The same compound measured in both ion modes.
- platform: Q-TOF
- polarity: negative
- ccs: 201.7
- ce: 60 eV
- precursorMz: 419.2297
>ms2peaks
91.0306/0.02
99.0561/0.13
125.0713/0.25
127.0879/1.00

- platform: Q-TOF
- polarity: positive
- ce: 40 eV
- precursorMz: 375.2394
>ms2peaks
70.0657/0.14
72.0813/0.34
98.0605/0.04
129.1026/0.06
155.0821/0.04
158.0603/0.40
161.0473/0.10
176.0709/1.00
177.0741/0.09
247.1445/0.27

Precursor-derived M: 374.2315 from 419.2297 as [M+HCOO]-, 374.2321 from 375.2394 as [M+H]+.
Elemental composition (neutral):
C20H30N4O3
Assign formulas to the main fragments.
from the [M+HCOO]- precursor, 127.0879 C6H11N2O-; 125.0713 C6H9N2O-; 99.0561 C4H7N2O-
Any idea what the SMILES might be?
CNC(=O)C1CCCN1C(=O)NCC(c1cccc(OC)c1)N1CCCC1
